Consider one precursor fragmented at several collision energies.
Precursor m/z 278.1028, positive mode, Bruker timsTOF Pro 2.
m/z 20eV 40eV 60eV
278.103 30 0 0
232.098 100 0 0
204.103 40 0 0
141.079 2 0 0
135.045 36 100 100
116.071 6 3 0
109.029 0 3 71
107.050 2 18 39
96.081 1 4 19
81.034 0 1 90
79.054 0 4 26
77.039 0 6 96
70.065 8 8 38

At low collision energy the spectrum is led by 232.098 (C13H14NO3+); at high energy, 135.045 (C8H7O2+) takes over.
By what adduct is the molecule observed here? [M+H]+
MS2 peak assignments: 232.098 C13H14NO3+; 204.103 C12H14NO2+; 135.045 C8H7O2+; 109.029 C6H5O2+; 107.050 C7H7O+; 96.081 C6H10N+; 81.034 C5H5O+; 79.054 C6H7+
Empirical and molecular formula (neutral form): C14H15NO5
Give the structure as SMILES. O=C(O)C1CCCN1C(=O)C1COc2ccccc2O1
